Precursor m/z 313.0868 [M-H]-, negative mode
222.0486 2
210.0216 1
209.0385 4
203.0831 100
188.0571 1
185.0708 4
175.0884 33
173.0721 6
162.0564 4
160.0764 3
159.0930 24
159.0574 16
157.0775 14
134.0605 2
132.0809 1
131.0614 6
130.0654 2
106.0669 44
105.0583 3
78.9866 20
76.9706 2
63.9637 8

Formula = C13H18N2O5S
Smiles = c1(NS(C)(=O)=O)ccc(C)cc1C(=O)NC(C)C(=O)OC
Instrument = Bruker timsTOF Pro 2
Collision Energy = 40 eV
Ccs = 171.0
